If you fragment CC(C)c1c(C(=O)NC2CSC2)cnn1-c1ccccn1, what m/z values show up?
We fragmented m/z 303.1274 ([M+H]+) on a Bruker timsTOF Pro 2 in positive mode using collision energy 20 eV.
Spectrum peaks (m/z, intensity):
      m/e    height       ion
 303.1281       100 C15H19N4OS+
 214.0981        94 C12H12N3O+
 188.1188        21 C11H14N3+
  73.0109         9    C3H5S+
 213.1131         2 C12H13N4+
Ion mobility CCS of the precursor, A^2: 176.2
